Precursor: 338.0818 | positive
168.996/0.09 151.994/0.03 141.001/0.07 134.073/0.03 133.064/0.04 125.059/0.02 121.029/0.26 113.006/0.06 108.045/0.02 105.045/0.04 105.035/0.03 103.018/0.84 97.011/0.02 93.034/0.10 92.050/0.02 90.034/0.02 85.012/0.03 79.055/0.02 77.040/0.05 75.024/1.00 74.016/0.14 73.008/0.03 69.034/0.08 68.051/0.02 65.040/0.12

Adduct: [M+H]+
Neutral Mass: 337.0732
Formula: C14H15N3O5S
Diagnostic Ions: 105.035 = benzoyl; 77.040 = phenyl
Smiles: CCOC(=O)c1ccc(S(=O)(=O)Nc2noc(C3CC3)n2)cc1
Instrument: Bruker timsTOF Pro 2
Collision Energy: 60 eV
Ccs: 182.8
